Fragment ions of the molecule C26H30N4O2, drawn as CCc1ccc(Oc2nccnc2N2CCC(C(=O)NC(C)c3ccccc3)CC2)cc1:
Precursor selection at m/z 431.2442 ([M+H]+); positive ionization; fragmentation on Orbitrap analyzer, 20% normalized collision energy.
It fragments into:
strong (>30%): 310.1548 [C18H20N3O2+] 431.2434 [C26H31N4O2+]
medium (5-30%): 105.0695 [C8H9+] 282.1599 [C17H20N3O+] 327.1810 [C18H23N4O2+]
weak (<5%): 325.1656 [C18H21N4O2+]
